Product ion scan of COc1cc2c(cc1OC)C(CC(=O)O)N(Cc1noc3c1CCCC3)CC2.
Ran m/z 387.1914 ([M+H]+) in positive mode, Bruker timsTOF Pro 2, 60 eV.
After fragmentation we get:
mass, INTENSITY %, label
79.055, 6, C6H7+
81.070, 6, 
91.054, 5, C7H7+
108.081, 8, C7H10N+
136.076, 20, C8H10NO+
146.061, 6, C9H8NO+
147.074, 8, 
160.081, 7, 
161.084, 9, C10H11NO+
162.091, 6, C10H12NO+
174.061, 8, 
177.088, 19, 
189.084, 7, 
190.087, 100, C11H12NO2+
192.101, 9, C11H14NO2+
204.103, 5, C12H14NO2+
205.110, 23, C12H15NO2+
311.140, 12, C18H19N2O3+
